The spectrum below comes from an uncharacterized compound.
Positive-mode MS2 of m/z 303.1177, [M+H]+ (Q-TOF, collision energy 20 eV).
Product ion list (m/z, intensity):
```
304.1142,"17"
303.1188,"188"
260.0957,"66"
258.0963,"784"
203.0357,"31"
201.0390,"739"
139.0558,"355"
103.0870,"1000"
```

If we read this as [M+H]+, the neutral should be 303.1177 - 1.0073 = 302.1104 Da.
Of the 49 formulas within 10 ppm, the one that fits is C13H19FN2O3S (+1.3 ppm, RDBE 5).
Breaking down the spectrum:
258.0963 C12H17FNO2S+, loss of formamide (or NH3 + CO) (CH3NO)
201.0390 C9H10FO2S+, loss of C4H10N2O
103.0870 C4H11N2O+, loss of C9H9FO2S
Record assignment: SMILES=CCC(NC(C)c1ccc(S(C)(=O)=O)c(F)c1)C(N)=O; formula=C13H19FN2O3S
